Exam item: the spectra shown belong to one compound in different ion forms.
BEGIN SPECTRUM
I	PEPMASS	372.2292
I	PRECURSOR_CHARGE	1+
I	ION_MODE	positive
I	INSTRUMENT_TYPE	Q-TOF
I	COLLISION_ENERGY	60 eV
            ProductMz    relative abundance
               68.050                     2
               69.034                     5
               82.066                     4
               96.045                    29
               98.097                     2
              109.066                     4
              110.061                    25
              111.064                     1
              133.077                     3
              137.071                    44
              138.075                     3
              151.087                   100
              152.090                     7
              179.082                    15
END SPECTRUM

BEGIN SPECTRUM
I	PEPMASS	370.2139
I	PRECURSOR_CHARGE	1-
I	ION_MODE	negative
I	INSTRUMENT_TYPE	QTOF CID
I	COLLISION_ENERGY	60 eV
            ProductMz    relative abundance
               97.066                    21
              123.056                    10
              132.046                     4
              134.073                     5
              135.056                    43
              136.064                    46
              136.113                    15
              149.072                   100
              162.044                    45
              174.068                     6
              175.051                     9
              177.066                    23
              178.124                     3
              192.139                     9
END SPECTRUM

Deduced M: 371.2219 from 372.2292 as [M+H]+; 371.2212 from 370.2139 as [M-H]-.
Formula: C21H29N3O3
Fragments: from the [M-H]- precursor, 177.066 C9H9N2O2-, 162.044 C8H6N2O2-, 149.072 C8H9N2O-, 136.064 C7H8N2O-, 135.056 C7H7N2O-
Smiles: CCc1ccc(C2CCCCCN2C(=O)CCc2c(C)nc(C)[nH]c2=O)o1
Name: 5-{3-[2-(5-ethylfuran-2-yl)azepan-1-yl]-3-oxopropyl}-2,6-dimethyl-3,4-dihydropyrimidin-4-one
